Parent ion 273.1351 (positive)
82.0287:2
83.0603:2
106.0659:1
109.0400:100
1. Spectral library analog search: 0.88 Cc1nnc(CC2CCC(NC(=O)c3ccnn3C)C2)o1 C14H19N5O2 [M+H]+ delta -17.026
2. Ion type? [M+H]+
3. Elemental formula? C14H16N4O2
4. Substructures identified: amide, benzene ring, pyrazole
5. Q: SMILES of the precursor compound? CNC(=O)Cc1ccc(NC(=O)c2cnn(C)c2)cc1
6. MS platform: Bruker timsTOF Pro 2
7. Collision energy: 40 eV
8. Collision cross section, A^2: 163.9
